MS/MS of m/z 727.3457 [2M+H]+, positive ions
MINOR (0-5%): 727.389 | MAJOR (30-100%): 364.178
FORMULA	C20H21N5O2
PRECURSOR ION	C40H43N10O4+
FRAGMENTS	364.178 C20H22N5O2+
INSTRUMENT	Bruker timsTOF Pro 2
COLLISION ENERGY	20 eV
CCS	260.7
